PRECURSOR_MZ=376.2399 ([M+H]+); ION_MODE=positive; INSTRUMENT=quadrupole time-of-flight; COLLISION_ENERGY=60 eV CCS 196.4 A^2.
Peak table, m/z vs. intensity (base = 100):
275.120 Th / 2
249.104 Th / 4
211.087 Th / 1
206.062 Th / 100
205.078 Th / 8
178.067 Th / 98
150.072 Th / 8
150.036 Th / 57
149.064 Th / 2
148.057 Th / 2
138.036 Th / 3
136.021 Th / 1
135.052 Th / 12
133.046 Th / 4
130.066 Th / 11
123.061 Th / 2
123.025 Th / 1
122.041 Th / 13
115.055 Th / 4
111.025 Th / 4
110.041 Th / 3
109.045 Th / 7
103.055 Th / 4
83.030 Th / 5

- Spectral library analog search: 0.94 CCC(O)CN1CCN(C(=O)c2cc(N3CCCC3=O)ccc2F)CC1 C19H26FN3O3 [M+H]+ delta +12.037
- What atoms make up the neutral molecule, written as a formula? C21H30FN3O2
- Which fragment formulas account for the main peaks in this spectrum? 249.104 C13H14FN2O2+; 206.062 C11H9FNO2+; 205.078 C11H10FN2O+; 178.067 C10H9FNO+; 150.072 C9H9FN+; 150.036 C8H5FNO+; 122.041 C7H5FN+; 109.045 C7H6F+
- Which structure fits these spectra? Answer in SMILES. c1cc(N2CCCC2=O)cc(C(=O)N2CCN(CCC(C)(C)C)CC2)c1F
- Name: 1-{3-[4-(3,3-dimethylbutyl)piperazine-1-carbonyl]-4-fluorophenyl}pyrrolidin-2-one
